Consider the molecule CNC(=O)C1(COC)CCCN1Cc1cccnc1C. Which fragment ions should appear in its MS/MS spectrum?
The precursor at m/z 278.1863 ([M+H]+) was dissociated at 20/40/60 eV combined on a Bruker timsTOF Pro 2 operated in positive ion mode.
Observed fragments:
(77.038,13)
(78.034,5)
(79.054,11)
(80.052,3)
(82.065,6)
(84.081,2)
(93.058,10)
(106.066,100)
(108.081,38)
(114.092,26)
(171.114,4)
(173.129,29)
(219.150,35)
(246.161,4)
(278.187,18)
CCS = 163.6
